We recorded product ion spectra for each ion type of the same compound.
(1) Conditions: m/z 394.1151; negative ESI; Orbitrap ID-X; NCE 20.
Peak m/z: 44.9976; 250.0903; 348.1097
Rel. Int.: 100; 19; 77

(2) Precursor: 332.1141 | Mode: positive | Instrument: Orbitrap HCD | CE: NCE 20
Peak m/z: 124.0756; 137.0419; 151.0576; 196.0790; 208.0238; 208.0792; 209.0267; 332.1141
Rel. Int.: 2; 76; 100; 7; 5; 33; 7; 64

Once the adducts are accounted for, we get 349.1169 from 394.1151 as [M+HCOO]-, 349.1174 from 332.1141 as [M+H-H2O]+.
Q: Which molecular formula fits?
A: C18H23NO2S2
Q: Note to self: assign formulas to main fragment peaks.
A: from the [M+H-H2O]+ precursor, 208.0792 C11H14NOS+; 196.0790 C10H14NOS+; 151.0576 C9H11S+; 137.0419 C8H9S+
Q: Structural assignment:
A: C(NC(=O)C1(c2cccs2)CCCC1)C(C)(O)Cc1ccsc1
